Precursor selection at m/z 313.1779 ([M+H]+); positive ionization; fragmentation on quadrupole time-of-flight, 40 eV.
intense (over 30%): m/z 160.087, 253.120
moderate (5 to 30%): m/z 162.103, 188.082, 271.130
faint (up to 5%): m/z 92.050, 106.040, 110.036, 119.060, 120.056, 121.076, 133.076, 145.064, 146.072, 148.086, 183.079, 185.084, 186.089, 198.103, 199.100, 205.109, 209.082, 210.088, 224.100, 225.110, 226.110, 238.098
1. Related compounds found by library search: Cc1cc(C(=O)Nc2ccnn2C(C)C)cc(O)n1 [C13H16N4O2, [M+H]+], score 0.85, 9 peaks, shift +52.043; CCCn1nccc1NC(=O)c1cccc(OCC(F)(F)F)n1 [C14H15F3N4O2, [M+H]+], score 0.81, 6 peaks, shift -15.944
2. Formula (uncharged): C16H20N6O
3. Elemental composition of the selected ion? C16H21N6O+
4. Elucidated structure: Cc1cc(C(=O)Nc2ccnn2C(C)C)c2c(C)nn(C)c2n1
